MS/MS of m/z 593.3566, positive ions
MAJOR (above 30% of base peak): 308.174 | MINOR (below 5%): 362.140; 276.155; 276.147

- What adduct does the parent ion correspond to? [2M+Na]+
- Assigned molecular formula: C17H23N3O
- MS2 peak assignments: 308.174 C17H23N3NaO+, 276.147 C16H19N3Na+
- Give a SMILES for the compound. Cc1ccc(C)c(C(C)NC(=O)c2c(C)nn(C)c2C)c1
- Which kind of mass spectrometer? Bruker timsTOF Pro 2
- Which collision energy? 40 eV
- Collision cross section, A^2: 225.3
